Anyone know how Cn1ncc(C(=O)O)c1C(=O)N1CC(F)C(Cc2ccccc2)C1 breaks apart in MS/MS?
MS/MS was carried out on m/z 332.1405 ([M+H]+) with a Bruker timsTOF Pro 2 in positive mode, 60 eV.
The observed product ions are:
mz Relative
109.0400 1.000
137.0352 0.936
91.0544 0.533
82.0277 0.104
115.0549 0.069
128.0622 0.062
129.0704 0.054
79.0280 0.045
65.0376 0.043
206.0553 0.039
272.0998 0.037
127.0291 0.036
244.0672 0.035
